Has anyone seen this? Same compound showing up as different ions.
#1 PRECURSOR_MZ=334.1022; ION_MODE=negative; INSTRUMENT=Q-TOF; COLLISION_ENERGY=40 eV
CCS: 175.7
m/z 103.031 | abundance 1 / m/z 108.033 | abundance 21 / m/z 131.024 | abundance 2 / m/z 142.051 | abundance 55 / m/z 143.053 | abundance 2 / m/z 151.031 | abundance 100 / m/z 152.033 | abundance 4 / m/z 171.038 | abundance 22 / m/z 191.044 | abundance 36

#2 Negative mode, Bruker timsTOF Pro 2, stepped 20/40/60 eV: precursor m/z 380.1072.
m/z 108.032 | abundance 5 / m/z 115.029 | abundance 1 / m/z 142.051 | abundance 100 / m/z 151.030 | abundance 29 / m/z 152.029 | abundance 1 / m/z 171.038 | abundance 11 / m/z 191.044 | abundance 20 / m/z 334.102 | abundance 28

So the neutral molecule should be 335.1095 from 334.1022 as [M-H]-; 335.1090 from 380.1072 as [M+HCOO]-.
Q: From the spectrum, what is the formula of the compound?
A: C13H16F3N3O4
Q: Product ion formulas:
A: from the [M-H]- precursor, 191.044 C7H6F3N2O-; 171.038 C7H5F2N2O-; 151.031 C7H4FN2O-; 142.051 C6H8NO3-; 108.033 C5H4N2O-
Q: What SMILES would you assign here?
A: O=C(Nc1cccn(CC(F)(F)F)c1=O)NC1(CO)CCOC1
